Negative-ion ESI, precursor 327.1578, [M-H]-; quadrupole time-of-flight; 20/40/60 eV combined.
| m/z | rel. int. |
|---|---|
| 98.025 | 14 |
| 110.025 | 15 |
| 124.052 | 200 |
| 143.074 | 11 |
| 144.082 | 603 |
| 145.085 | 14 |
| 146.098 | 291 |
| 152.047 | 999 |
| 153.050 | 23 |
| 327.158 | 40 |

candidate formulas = C16H20N6O2 (+0.9 ppm), C13H29FN2O2S2 (-1.1 ppm), C13H21FN6O3 (-2.6 ppm), C15H24F4O3 (-3.3 ppm); 41 CHNOPSFCl formulas within 10 ppm
formula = C16H20N6O2
fragments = 146.098 C10H12N-; 144.082 C10H10N-
rdbe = 10
groups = amide, benzene ring
smiles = Cc1cc2c(cc1C)N(C(=O)C(C)NC(=O)Cn1cnnn1)CC2
